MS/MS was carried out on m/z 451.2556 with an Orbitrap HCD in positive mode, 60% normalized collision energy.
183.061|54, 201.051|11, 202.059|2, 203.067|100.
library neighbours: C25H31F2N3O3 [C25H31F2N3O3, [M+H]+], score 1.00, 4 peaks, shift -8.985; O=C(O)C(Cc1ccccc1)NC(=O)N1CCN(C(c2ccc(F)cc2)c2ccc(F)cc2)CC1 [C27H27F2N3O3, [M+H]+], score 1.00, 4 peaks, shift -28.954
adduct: [M+H]+
neutral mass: 450.2483
formula: C28H32F2N2O
fragments: 203.067 C13H9F2+; 201.051 C13H7F2+; 183.061 C13H8F+
class: Diphenylmethanes
name: Vanoxerine
smiles: Fc1ccc(C(OCCN2CCN(CCCc3ccccc3)CC2)c2ccc(F)cc2)cc1
